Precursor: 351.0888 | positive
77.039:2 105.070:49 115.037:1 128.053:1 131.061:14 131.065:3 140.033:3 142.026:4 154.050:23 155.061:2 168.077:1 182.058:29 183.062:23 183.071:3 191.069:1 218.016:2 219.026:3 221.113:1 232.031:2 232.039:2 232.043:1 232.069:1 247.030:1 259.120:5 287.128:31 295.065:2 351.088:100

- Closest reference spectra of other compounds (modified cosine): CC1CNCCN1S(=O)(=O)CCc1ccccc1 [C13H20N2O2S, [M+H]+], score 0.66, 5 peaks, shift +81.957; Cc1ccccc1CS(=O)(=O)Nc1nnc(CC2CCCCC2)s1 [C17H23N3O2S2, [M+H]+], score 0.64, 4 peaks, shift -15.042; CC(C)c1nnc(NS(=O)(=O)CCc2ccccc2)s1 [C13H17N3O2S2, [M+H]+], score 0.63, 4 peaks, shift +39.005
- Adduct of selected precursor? [M+Na]+
- Monoisotopic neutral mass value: 328.0994
- What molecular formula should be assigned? C16H16N4O2S
- Assigned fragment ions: 105.070 C8H9+
- Substructures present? sulfone; benzene ring
- Resolved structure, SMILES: Cc1ccc(CS(=O)(=O)Cc2nnnn2-c2ccccc2)cc1
- Identity: 5-{[(4-methylphenyl)methanesulfonyl]methyl}-1-phenyl-1H-1,2,3,4-tetrazole
- Which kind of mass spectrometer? Bruker timsTOF Pro 2
- Collision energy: 20 eV
- CCS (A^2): 181.6
